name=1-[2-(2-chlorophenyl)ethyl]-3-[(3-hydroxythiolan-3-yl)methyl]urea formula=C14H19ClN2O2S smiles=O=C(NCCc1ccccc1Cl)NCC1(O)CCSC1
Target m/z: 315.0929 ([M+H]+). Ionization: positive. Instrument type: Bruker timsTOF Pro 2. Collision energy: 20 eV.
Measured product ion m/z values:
[99.027:97] <C5H7S+>
[116.053:49] <C5H10NS+>
[134.064:100] <C5H12NOS+>
[156.058:20] <C8H11ClN+>
[211.064:16] <C10H12ClN2O+>
[297.083:93] <C14H18ClN2OS+>
[315.093:16] <C14H20ClN2O2S+>
CCS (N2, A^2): 167.3
